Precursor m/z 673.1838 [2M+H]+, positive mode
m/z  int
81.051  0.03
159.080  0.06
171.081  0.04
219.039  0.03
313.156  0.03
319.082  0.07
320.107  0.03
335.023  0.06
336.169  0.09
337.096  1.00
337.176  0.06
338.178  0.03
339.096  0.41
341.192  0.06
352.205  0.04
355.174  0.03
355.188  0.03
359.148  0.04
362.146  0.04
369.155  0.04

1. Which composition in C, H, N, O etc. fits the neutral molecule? C16H17ClN2O4
2. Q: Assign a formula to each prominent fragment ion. 337.096 C16H18ClN2O4+, 159.080 C11H11O+
3. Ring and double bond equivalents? 9
4. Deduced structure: COc1cc(C(=O)N2CC(CO)C(c3ccc(Cl)cc3)C2)on1
5. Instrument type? Bruker timsTOF Pro 2
6. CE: stepped 20/40/60 eV
7. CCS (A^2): 263.5
